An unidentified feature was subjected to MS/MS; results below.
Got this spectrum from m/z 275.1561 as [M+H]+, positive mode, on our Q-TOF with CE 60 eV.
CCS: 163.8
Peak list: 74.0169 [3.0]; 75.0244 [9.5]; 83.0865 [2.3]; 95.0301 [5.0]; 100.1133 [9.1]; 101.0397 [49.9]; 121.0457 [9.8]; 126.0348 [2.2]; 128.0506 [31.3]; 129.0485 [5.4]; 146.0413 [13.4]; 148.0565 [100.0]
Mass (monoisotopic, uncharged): 274.1481
What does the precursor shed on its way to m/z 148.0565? C7H13NO
Elemental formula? C16H19FN2O
Rings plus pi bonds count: 8
Groups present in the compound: amide; benzene ring; indole; aryl fluoride
Molecular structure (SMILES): CC(C)C1(NC(=O)Cc2c[nH]c3cc(F)ccc23)CC1
